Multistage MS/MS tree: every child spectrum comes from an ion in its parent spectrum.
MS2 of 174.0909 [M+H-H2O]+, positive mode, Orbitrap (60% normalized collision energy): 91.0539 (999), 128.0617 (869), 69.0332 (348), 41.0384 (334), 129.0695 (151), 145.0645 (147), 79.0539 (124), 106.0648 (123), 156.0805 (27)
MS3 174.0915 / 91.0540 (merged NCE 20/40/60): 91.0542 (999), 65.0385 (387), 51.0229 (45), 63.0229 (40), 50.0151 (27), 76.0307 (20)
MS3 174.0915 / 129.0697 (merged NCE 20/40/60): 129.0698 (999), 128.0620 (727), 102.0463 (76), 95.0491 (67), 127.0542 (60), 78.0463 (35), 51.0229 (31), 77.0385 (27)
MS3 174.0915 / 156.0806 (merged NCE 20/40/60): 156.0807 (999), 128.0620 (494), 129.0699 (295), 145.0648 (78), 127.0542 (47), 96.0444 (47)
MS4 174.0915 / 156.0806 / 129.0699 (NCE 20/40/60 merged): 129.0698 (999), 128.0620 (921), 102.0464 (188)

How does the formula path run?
C11H12NO+, minus C4H5NO gives C7H7+
C11H12NO+, minus CH3NO gives C10H9+
C11H12NO+, minus H2O gives C11H10N+, minus CHN gives C10H9+
Which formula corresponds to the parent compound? C11H13NO2
What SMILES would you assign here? O=C(O)C1CCNC1c1ccccc1
